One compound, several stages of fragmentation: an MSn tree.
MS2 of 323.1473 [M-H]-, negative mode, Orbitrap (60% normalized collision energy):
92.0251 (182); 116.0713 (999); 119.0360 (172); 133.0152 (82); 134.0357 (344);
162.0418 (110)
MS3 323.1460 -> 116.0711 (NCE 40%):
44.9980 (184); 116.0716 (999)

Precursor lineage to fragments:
C13H19N6O4- -(C8H9N5O2)-> C5H10NO2-
formula	C13H20N6O4
name	Valacyclovir
smiles	n1(COCCOC(=O)C(N)C(C)C)cnc2c(=O)nc(N)[nH]c21
